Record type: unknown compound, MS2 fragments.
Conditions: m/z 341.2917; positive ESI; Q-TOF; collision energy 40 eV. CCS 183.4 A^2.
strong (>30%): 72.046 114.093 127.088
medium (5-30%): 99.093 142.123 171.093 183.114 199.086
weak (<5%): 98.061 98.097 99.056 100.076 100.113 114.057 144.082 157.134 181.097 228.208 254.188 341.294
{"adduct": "[M+H]+", "neutral_mass": "340.2838", "precursor_ion": "C18H37N4O2+", "diagnostic_ions": "100.076 = methylene-morpholinium", "formula": "C18H36N4O2", "rdbe": "3", "groups": "tertiary amine; urea; piperazine; morpholine", "name": "N-ethyl-N-(propan-2-yl)-4-{[4-(propan-2-yl)morpholin-2-yl]methyl}piperazine-1-carboxamide", "smiles": "CCN(C(=O)N1CCN(CC2CN(C(C)C)CCO2)CC1)C(C)C"}
